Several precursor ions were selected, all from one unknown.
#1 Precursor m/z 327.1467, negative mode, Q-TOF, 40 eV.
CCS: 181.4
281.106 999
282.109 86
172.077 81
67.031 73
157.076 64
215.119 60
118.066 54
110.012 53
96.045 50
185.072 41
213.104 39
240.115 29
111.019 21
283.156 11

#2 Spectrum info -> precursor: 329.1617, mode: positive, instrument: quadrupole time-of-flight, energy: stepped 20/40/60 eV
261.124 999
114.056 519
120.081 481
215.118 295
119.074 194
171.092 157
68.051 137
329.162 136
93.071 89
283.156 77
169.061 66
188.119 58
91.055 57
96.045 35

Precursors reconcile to 328.1540 from 327.1467 as [M-H]-, 328.1544 from 329.1617 as [M+H]+.
What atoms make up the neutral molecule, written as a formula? C17H20N4O3
Main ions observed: from the [M-H]- precursor, 281.106 C15H13N4O2-, 215.119 C13H15N2O-, 172.077 C11H10NO-, 157.076 C10H9N2-, 67.031 C3H3N2-
Connectivity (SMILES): O=C(O)C1CCC(C(=O)NCc2ccc(Cn3cccn3)cc2)N1
